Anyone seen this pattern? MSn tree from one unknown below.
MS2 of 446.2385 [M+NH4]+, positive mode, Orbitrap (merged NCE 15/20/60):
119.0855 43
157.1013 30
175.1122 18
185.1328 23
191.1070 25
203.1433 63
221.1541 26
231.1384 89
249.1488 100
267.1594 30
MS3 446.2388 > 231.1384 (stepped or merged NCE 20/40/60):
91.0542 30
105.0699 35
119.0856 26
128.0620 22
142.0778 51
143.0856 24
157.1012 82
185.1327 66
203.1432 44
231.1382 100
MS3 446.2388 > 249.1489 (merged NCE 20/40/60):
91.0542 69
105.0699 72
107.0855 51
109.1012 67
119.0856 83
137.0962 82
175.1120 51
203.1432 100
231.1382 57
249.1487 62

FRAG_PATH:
C21H36NO9+ -(C6H17NO7)-> C15H19O2+
C21H36NO9+ -(C6H15NO6)-> C15H21O3+
Anyone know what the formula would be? C21H32O9. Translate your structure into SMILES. C=CC1(C)CC(O)C2C(C)C(=O)OC2C1C(C)=COC1OC(CO)C(O)C(O)C1O.
